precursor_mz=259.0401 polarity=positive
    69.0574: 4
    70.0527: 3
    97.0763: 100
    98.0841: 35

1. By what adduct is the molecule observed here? [M+H]+
2. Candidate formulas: C11H12Cl2N2O (+0.6 ppm), C10H6N6OS (+1.7 ppm), C9H10F4O2S (-3.6 ppm), C8H13Cl2FN2O2 (-3.8 ppm); 19 CHNOPSFCl formulas within 5 ppm
3. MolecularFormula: C11H12Cl2N2O
4. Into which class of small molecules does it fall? Benzenoids > Benzene and substituted derivatives > Halobenzenes
5. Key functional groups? benzene ring; aryl chloride
6. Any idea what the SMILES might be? CC(Oc1c(Cl)cccc1Cl)C1=NCCN1
7. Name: Lofexidine
8. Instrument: Orbitrap ID-X
9. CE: NCE 60%
